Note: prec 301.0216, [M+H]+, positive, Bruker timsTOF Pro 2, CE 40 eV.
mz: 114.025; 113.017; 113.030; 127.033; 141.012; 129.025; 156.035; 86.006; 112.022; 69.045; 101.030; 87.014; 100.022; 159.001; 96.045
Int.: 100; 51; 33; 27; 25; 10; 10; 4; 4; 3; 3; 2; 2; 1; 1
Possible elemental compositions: C9H11ClF2N2O3S (-1.2 ppm), C12H10ClFN2O2S (+2.6 ppm), C12H4F4N2O3 (-4.9 ppm); 76 CHNOPSFCl formulas within 10 ppm. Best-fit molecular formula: C12H10ClFN2O2S. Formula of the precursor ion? C12H11ClFN2O2S+. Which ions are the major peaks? 156.035 C6H8N2OS+, 141.012 C5H5N2OS+, 127.033 C5H7N2S+, 114.025 C4H6N2S+, 113.017 C4H5N2S+. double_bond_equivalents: 8. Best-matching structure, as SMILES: c1c(OCC(=O)Nc2scnc2C)ccc(F)c1Cl.
